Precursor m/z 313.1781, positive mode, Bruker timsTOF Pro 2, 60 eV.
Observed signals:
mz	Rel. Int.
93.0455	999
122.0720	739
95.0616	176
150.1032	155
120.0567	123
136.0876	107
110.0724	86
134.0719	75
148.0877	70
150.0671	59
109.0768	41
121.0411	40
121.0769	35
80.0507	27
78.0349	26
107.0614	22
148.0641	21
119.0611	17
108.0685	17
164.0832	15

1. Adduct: [M+H]+
2. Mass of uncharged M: 312.1699
3. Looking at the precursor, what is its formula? C16H21N6O+
4. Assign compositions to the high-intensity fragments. 150.1032 C8H12N3+, 122.0720 C6H8N3+, 120.0567 C6H6N3+, 95.0616 C5H7N2+, 93.0455 C5H5N2+
5. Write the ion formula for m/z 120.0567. C6H6N3+
6. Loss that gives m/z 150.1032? C8H9N3O
7. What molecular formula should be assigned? C16H20N6O
8. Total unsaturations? 10
9. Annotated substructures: amide, aniline nitrogen, pyrimidine
10. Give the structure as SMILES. Cc1ccc(N2CCCN(C(=O)c3ccnc(C)n3)CC2)nn1
